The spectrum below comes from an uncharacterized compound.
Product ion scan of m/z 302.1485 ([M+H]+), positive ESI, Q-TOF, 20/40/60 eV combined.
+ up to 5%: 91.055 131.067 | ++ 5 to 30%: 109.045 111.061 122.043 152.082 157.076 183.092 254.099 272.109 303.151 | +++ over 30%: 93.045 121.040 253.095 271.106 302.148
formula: C14H18F3N3O
groups: amide, pyridine, trifluoromethyl
smiles: CNC(=O)c1cccnc1NC1CCCC(C(F)(F)F)C1
name: N-methyl-2-{[3-(trifluoromethyl)cyclohexyl]amino}pyridine-3-carboxamide
